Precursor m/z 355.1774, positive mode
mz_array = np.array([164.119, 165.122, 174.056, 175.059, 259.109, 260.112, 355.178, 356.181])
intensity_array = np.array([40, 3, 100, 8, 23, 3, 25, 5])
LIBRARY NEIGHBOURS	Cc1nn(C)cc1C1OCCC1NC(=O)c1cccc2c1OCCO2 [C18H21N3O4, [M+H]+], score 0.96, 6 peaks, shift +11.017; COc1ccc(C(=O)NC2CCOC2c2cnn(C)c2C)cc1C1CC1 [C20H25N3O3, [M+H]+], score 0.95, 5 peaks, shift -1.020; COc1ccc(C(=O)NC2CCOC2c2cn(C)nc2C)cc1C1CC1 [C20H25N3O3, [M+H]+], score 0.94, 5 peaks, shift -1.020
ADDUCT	[M+H]+
NEUTRAL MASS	354.1692
CANDIDATE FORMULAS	C16H31FO3S2 (+0.7 ppm), C18H27ClN2O3 (-2.5 ppm), C19H22N4O3 (+2.6 ppm); 50 CHNOPSFCl formulas within 10 ppm
FORMULA	C19H22N4O3
PRECURSOR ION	C19H23N4O3+
FRAGMENTS	259.109 C14H15N2O3+, 174.056 C10H8NO2+, 164.119 C9H14N3+
NAME	N-[(2R,3S)-2-(1,3-dimethyl-1H-pyrazol-4-yl)oxolan-3-yl]-2-oxo-1,2,3,4-tetrahydroquinoline-6-carboxamide
SMILES	Cc1nn(C)cc1C1OCCC1NC(=O)c1ccc2c(c1)CCC(=O)N2
INSTRUMENT	Bruker timsTOF Pro 2
COLLISION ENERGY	20 eV
CCS	196.9
